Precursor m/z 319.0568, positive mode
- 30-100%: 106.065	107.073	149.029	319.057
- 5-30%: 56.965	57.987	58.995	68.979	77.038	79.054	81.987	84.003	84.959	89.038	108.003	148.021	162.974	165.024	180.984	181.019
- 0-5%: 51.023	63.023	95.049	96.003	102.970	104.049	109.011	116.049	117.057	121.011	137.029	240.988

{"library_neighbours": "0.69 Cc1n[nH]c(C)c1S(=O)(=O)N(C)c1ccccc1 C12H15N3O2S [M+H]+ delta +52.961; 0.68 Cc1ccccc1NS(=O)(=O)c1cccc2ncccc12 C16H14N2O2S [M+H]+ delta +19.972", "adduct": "[M+H]+", "formula": "C15H14N2O2S2", "diagnostic_ions": "77.038 = phenyl", "groups": "aniline nitrogen; sulfonamide; benzene ring; thiazole", "smiles": "c12ccc(S(=O)(=O)Nc3ccccc3C)cc1sc(C)n2", "instrument": "Orbitrap ID-X, MSn scans merged into one pseudo-MS2", "collision_energy": "NCE 20/40/45/60 merged"}
